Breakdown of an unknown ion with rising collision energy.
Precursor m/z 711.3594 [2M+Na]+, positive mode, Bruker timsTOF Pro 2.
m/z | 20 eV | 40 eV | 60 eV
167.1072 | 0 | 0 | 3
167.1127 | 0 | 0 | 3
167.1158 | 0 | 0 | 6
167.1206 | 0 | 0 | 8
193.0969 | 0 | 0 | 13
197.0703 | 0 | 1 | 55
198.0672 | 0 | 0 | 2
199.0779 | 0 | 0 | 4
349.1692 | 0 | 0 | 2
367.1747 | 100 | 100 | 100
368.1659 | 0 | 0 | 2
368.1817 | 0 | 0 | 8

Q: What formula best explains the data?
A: C18H24N4O3
Q: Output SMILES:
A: CCC(C)NC(=O)CCNC(=O)NCc1cc(-c2ccccc2)no1
Q: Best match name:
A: N-(butan-2-yl)-3-({[(3-phenyl-1,2-oxazol-5-yl)methyl]carbamoyl}amino)propanamide
